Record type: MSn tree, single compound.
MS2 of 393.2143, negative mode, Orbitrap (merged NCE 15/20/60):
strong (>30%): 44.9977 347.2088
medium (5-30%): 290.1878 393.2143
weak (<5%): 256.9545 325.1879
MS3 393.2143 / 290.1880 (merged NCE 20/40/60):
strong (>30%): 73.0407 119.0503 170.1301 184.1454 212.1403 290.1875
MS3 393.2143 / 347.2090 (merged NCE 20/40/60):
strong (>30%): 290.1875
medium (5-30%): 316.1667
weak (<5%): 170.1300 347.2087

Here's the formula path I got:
C19H29N4O5-, minus C3H5NO3 gives C16H24N3O2-
C19H29N4O5-, minus CH2O2 gives C18H27N4O3-
adduct: [M+HCOO]-
formula: C18H28N4O3
smiles: c1cccc(C(O)CN2CCC(CNC(=O)CNC(=O)NC)CC2)c1
